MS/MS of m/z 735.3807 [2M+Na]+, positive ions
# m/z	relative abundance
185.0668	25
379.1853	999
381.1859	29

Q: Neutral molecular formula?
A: C18H24N6O2
Q: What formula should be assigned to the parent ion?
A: C36H48N12NaO4+
Q: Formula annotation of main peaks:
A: 379.1853 C18H24N6NaO2+
Q: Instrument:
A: Bruker timsTOF Pro 2
Q: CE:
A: 60 eV
Q: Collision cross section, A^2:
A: 276.2
